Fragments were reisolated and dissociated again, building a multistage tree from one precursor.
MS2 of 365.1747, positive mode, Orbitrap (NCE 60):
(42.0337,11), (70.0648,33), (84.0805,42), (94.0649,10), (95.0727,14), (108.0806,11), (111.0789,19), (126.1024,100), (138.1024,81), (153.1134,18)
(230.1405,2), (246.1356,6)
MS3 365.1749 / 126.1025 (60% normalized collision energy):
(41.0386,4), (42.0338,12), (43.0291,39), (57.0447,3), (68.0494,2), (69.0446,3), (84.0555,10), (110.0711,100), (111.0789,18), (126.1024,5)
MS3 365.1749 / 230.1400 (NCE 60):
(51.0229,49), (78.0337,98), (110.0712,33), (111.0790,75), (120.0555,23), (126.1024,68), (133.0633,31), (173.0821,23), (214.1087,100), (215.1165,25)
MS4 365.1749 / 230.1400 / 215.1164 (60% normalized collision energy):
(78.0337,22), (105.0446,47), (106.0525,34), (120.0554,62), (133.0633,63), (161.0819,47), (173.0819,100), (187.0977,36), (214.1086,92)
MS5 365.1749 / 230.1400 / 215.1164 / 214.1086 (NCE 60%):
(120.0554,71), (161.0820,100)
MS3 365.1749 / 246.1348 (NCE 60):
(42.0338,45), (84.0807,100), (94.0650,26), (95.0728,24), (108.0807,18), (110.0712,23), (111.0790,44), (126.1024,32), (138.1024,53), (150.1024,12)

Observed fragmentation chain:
C16H25N6O2S+, minus C10H13N3O2S gives C6H12N3+
C16H25N6O2S+, minus C4H9NO2S gives C12H16N5+, minus CH3 gives C11H13N5+, minus H gives C11H12N5+
1. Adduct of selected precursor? [M+H]+
2. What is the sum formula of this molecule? C16H24N6O2S
3. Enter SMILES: CC(C)c1nnc(CNc2ccc(S(=O)(=O)N3CCCC3)cn2)n1C
